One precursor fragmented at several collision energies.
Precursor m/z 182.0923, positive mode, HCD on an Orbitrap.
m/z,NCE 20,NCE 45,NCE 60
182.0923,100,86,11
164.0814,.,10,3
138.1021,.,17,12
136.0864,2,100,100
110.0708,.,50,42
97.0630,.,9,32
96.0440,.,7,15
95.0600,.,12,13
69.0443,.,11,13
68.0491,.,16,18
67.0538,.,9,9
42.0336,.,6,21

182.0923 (C8H12N3O2+) dominates at low energy and 136.0864 (C7H10N3+) at high energy.
ADDUCT: [M+H]+
FORMULA: C8H11N3O2
SMILES: Cc1nc2n(n1)CC(C(=O)O)CC2
